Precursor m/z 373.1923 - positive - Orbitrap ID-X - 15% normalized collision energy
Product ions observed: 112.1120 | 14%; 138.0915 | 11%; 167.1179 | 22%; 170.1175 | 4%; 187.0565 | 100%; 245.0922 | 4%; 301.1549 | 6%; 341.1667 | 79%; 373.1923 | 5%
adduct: [M+H]+
neutral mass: 372.1861
precursor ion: C18H27F2N2O4+
fragments: 341.1667 C17H23F2N2O3+; 187.0565 C9H9F2O2+; 167.1179 C9H15N2O+
neutral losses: CH4O (methanol) to 341.1667
formula: C18H26F2N2O4
rdbe: 6
groups: methoxy; urea; benzene ring
smiles: COc1ccc(CNC(=O)N2CCCC(C)(OC)CC2)cc1OC(F)F
